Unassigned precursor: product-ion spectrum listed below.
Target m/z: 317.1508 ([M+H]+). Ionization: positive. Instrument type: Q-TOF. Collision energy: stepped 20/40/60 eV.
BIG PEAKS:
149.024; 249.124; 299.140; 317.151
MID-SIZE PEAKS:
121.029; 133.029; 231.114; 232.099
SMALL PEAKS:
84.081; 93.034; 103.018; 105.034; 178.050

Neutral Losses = H2O (water) to 299.140
Formula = C17H20N2O4
Smiles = O=C(O)c1cccc(C(=O)N2CCC(NC(=O)C3CC3)CC2)c1
